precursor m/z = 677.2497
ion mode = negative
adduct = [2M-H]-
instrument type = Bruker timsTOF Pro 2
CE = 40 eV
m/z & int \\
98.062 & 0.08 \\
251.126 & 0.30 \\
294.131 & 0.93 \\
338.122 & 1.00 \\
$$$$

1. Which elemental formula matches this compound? C17H19F2NO4
2. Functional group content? carboxylic acid; amide; benzene ring
3. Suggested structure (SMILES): C(F)(F)Oc1ccc2c(c1)CCCC2NC(=O)C1(C(=O)O)CCC1
